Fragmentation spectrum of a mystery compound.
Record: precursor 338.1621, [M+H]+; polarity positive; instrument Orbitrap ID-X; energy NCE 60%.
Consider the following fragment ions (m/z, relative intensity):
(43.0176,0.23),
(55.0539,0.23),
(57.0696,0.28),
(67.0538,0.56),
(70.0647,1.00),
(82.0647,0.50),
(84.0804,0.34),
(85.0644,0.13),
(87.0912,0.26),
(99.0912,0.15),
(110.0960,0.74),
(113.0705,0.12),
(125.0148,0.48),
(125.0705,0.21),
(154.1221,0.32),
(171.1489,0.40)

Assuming [M+H]+, what neutral mass results? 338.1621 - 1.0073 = 337.1548 Da.
Of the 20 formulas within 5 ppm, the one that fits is C17H24ClN3O2 (-2.6 ppm, RDBE 7).
Here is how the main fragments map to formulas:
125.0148 C7H6Cl+, loss of C10H19N3O2; chlorobenzyl
110.0960 C7H12N+, loss of C10H13ClN2O2
82.0647 C5H8N+, loss of C12H17ClN2O2
70.0647 C4H8N+, loss of C13H17ClN2O2; pyrrolinium (proline/pyrrolidine immonium)
67.0538 C5H7+, loss of C12H18ClN3O2
Fragments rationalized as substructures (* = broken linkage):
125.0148 *Cc1ccc(Cl)cc1
70.0647 *C1CCN(*)C1
The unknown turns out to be 1-[(4-Chlorophenyl)methyl]-3-[1-(oxan-4-yl)pyrrolidin-3-yl]urea; its formula is C17H24ClN3O2 and its SMILES is O=C(NCc1ccc(Cl)cc1)NC1CCN(C2CCOCC2)C1.
